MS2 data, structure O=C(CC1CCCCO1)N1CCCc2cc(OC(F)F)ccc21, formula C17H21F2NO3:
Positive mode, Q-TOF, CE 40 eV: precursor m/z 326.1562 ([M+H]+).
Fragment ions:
85.029: 0.07 [C4H5O2+]; 85.065: 0.98 [C5H9O+]; 172.057: 0.55 [C8H8F2NO+]; 198.037: 0.42 [C9H6F2NO2+]; 198.073: 0.35 [C10H10F2NO+]; 200.089: 1.00 [C10H12F2NO+]; 226.068: 0.24 [C11H10F2NO2+]
